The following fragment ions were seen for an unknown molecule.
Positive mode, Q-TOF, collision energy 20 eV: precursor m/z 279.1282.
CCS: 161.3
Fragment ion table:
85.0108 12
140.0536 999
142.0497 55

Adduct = [M+H]+
Formula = C13H18N4OS
Name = [(3-cyclopropyl-1,2,4-oxadiazol-5-yl)methyl][1-(2-ethyl-1,3-thiazol-4-yl)ethyl]amine
Smiles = CCc1nc(C(C)NCc2nc(C3CC3)no2)cs1
